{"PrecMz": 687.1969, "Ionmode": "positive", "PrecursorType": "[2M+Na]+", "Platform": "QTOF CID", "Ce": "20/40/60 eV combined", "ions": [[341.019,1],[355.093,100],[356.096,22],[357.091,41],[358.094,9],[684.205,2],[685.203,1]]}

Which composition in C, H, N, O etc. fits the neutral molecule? C16H17ClN4O2
Parent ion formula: C32H34Cl2N8NaO4+
